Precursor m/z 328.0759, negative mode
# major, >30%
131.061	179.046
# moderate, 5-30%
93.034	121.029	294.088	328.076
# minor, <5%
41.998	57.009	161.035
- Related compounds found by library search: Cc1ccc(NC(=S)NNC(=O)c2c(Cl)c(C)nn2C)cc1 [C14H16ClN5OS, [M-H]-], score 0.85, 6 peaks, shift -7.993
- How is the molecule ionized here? [M-H]-
- Composition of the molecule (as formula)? C16H15N3O3S
- Proposed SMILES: Cc1cccc(NC(=S)NNC(=O)c2ccc3c(c2)OCO3)c1
- Which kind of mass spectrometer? Orbitrap ID-X
- CE: merged NCE 20/30/60
